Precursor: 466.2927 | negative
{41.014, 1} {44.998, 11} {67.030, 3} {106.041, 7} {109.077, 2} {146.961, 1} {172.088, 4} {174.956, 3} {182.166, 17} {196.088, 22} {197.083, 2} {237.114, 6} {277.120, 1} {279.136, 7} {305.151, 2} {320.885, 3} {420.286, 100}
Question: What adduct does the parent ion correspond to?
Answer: [M+HCOO]-
Question: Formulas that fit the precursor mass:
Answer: C23H39N3O4 (+1.0 ppm), C24H35N7 (-2.1 ppm), C21H44NO5P (-2.9 ppm); 16 CHNOPSFCl formulas within 5 ppm
Question: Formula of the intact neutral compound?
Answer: C24H35N7
Question: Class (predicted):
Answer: Quinolines and derivatives / Aminoquinolines and derivatives
Question: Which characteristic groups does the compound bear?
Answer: tertiary amine; aniline nitrogen; benzene ring; pyridine; pyrimidine
Question: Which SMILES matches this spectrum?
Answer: CCN(CC)CCCC(C)Nc1nc(C)cc(Nc2ccc3nc(C)cc(N)c3c2)n1
Question: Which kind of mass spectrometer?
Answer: Orbitrap ID-X, MSn scans merged into one pseudo-MS2
Question: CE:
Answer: merged NCE 15/20/40/60
